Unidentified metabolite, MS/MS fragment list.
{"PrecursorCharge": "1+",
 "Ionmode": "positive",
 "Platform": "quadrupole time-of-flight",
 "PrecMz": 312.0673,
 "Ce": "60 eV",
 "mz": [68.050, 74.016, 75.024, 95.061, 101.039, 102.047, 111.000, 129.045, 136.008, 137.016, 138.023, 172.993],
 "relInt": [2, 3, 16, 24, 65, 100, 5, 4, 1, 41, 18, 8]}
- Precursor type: [M+H]+
- Which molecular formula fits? C14H15Cl2N3O
- Structure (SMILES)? CC(NC(=O)Cc1cnn(C)c1)c1ccc(Cl)cc1Cl
